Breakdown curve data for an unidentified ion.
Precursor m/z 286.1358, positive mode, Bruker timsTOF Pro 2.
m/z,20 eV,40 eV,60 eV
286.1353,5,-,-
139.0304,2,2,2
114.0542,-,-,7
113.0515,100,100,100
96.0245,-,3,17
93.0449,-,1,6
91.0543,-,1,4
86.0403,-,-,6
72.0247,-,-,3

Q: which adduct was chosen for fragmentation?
[M+H]+
Assign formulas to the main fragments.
113.0515 C5H6FN2+, 96.0245 C5H3FN+
What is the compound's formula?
C16H16FN3O
Elucidated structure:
O=C(NCC1CC1c1ccccc1)Nc1ccncc1F
